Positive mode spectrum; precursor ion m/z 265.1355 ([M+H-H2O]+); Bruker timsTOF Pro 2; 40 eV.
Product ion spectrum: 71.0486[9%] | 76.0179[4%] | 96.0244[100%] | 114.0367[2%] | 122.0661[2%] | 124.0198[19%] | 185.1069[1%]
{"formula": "C14H19FN2O3", "smiles": "COCC1CN(C(=O)c2ccc(F)cn2)CC(C)(C)O1"}
